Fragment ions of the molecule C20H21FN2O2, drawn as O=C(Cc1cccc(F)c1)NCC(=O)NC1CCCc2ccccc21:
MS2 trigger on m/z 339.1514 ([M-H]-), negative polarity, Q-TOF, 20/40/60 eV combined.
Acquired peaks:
73.041:27; 99.020:3; 109.046:28; 135.025:13; 203.119:100; 229.099:72; 339.153:34
Ion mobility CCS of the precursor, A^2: 181.7
